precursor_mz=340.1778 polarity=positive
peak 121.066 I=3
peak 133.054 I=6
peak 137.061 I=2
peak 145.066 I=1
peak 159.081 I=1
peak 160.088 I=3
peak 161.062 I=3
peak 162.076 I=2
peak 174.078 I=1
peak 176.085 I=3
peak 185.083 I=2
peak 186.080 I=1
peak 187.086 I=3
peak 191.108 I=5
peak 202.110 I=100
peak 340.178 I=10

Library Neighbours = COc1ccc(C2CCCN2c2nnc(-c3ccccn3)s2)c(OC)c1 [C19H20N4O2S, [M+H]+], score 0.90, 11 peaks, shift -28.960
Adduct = [M+H]+
Formula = C18H21N5O2
Fragments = 202.110 C10H12N5+; 191.108 C12H15O2+; 161.062 C10H9O2+; 133.054 C8H7NO+
Smiles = COc1ccc(C2CCCN2c2ncnc3c2cnn3C)c(OC)c1
Instrument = Bruker timsTOF Pro 2
Collision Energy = stepped 20/40/60 eV
Ccs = 178.4
